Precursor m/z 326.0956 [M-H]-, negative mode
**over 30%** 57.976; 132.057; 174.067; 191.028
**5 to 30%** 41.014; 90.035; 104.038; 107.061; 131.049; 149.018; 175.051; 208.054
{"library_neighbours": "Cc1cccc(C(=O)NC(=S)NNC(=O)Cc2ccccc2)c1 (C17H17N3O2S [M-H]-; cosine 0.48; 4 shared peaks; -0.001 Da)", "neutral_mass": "327.1041", "formula": "C17H17N3O2S", "rdbe": "11", "smiles": "c1cc(NC(C)=O)cc(NC(=S)NC(=O)Cc2ccccc2)c1", "instrument": "Orbitrap ID-X, MSn scans merged into one pseudo-MS2", "collision_energy": "stepped or merged NCE 15/20/40/60"}
